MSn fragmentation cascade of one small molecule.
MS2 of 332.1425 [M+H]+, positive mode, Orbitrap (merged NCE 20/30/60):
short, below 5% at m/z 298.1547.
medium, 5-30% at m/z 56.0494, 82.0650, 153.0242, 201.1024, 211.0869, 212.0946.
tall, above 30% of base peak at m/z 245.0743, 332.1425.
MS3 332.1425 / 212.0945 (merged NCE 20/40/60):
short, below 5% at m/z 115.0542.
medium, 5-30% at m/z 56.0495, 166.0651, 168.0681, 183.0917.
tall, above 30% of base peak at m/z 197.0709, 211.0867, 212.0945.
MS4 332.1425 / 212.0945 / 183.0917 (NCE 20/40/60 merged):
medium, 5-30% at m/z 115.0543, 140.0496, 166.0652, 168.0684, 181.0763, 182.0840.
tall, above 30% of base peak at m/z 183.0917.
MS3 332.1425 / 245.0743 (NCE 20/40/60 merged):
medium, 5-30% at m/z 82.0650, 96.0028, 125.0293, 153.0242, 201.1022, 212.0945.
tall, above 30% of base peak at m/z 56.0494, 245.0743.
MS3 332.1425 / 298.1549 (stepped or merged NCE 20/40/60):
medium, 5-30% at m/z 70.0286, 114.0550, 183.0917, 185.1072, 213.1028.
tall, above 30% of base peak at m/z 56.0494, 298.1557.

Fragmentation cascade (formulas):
C17H22N3O2S+, minus C4H9NO gives C13H13N2OS+
C17H22N3O2S+, minus H2S gives C17H20N3O2+
- Deduce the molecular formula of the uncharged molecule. C17H21N3O2S
- Which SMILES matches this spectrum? Cc1c(CC(=S)N2CCOCC2)c(=O)n(-c2ccccc2)n1C
